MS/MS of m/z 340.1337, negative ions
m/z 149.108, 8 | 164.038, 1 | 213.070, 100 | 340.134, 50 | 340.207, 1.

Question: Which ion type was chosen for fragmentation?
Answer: [M-H]-
Question: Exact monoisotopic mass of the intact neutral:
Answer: 341.1409
Question: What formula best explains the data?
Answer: C15H23N3O4S
Question: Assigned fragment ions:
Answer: 213.070 C9H13N2O2S-; 149.108 C9H13N2-
Question: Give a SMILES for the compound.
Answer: n1c(C2CCCC2)c(S(=O)(=O)N2CCCCC2C(=O)O)cn1C
Question: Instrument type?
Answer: Orbitrap ID-X
Question: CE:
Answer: merged NCE 20/30/60
